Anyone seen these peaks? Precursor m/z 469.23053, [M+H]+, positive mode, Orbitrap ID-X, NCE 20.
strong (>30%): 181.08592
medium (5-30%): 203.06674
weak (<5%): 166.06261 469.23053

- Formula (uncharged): C27H30F2N2O3
- Determine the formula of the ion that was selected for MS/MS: C27H31F2N2O3+
- Annotate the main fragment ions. 203.06674 C13H9F2+, 181.08592 C10H13O3+
- How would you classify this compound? Diphenylmethanes
- Structure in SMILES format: COc1ccc(CN2CCN(C(c3ccc(F)cc3)c3ccc(F)cc3)CC2)c(OC)c1OC
- What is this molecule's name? lomerizine
